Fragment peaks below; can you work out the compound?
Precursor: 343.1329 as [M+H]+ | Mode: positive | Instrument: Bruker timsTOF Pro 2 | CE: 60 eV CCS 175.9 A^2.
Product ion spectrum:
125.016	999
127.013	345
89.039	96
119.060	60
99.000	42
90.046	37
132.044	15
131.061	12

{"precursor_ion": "C18H20ClN4O+", "fragments": "125.016 C7H6Cl+, 119.060 C7H7N2+, 90.046 C7H6+, 89.039 C7H5+", "formula": "C18H19ClN4O", "smiles": "O=C(NCCCn1cnc2ccccc21)NCc1ccccc1Cl"}
